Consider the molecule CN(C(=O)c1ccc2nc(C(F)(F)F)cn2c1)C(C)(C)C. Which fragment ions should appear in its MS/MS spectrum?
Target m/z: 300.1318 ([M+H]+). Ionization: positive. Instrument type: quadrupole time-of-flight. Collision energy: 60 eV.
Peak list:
{"peakList": {"75.0040": 62,"78.0339": [65, "C5H4N+"],"80.0494": [42, "C5H6N+"],"103.0294": 102,"140.0310": 118,"155.0417": 45,"165.0264": [253, "C8H3F2N2+"],"166.0332": [172, "C8H4F2N2+"],"167.0422": 999,"185.0327": [186, "C8H4F3N2+"],"195.0369": [111, "C9H5F2N2O+"],"224.0633": [201, "C10H8F2N3O+"]}}
CCS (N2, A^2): 170.8
